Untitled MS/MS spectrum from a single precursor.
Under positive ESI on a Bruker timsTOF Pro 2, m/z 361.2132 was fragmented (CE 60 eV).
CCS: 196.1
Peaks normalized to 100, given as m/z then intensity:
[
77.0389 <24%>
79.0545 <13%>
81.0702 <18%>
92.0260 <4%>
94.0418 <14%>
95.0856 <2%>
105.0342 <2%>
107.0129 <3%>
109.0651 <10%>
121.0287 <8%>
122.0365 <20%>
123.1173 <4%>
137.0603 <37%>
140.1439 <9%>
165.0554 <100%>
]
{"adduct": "[M+H]+", "formula": "C20H28N2O4", "smiles": "COc1ccc(C(=O)NCC(=O)N2CCCC2C2CCCC2)cc1OC"}
